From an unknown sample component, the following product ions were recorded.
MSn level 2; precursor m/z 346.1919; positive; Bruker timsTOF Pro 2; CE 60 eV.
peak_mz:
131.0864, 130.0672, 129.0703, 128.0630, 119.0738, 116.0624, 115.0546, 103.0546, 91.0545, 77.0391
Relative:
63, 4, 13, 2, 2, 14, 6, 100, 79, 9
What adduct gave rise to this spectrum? [M+H]+
So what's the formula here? C22H23N3O
Top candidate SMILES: O=C(NCc1ccc(Cn2cccn2)cc1)C1(c2ccccc2)CCC1
